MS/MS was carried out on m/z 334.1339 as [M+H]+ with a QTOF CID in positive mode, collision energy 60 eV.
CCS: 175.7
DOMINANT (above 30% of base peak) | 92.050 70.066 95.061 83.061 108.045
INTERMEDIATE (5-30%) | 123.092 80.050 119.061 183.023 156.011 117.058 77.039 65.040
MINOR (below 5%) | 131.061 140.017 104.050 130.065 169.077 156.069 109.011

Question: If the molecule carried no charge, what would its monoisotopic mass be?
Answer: 333.1259
Question: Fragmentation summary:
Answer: 156.011 C6H6NO2S+, 123.092 C7H11N2+, 119.061 C7H7N2+, 95.061 C5H7N2+, 92.050 C6H6N+, 83.061 C4H7N2+, 80.050 C5H6N+, 70.066 C4H8N+
Question: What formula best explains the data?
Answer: C15H19N5O2S
Question: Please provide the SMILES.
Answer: Cc1cnn(CC(C)NCC2=Nc3ccccc3S(=O)(=O)N2)c1
